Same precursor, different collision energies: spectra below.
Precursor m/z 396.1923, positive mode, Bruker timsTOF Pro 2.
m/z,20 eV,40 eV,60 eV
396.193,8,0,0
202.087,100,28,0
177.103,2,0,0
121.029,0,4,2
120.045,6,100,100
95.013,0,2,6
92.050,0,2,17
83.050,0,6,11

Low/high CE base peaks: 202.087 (C12H12NO2+) / 120.045 (C7H6NO+).
1. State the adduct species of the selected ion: [M+H]+
2. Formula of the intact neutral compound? C22H25N3O4
3. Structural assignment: CC1CC1C(=O)Nc1ccc(C(=O)NC2CCN(C(=O)c3ccco3)CC2)cc1
